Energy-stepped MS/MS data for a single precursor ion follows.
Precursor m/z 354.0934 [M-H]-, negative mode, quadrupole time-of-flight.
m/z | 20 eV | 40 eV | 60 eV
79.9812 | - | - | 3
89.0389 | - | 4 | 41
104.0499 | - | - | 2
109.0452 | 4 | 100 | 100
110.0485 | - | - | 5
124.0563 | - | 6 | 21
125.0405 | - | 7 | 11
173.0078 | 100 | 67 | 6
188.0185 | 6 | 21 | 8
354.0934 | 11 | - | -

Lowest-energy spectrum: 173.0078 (C7H6FO2S-) on top. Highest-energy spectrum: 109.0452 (C7H6F-) on top.
FRAGMENTS: 188.0185 C7H7FNO2S-; 173.0078 C7H6FO2S-; 109.0452 C7H6F-; 89.0389 C7H5-
FORMULA: C15H18FN3O4S
SMILES: Cc1cc(F)cc(S(=O)(=O)NC(C(=O)O)c2c(C)nn(C)c2C)c1
